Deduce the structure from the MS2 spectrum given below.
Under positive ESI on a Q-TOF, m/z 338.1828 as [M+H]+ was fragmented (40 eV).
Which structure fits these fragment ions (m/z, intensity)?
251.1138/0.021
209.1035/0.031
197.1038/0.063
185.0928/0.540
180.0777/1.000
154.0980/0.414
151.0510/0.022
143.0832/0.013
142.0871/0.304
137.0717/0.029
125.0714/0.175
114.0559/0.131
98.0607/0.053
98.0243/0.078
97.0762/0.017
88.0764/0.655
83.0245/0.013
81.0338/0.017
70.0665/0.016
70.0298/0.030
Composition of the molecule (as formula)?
C15H23N5O4
Candidate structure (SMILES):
Cc1noc(C2CCN(C(=O)NCCC(=O)N3CCOCC3)C2)n1
